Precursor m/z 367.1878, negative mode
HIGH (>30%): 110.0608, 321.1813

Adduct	[M+HCOO]-
Neutral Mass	322.1893
Candidate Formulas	C17H26N2O4 (+1.1 ppm), C17H29ClF2O (+6.5 ppm), C16H29F2O2P (+7.1 ppm); 23 CHNOPSFCl formulas within 10 ppm
Formula	C17H26N2O4
Precursor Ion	C18H27N2O6-
Smiles	CC(C)c1cc(C(=O)NCC2CCC3(CCOCC3)C2O)no1
Instrument	Bruker timsTOF Pro 2
Collision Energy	20 eV
Ccs	191.8
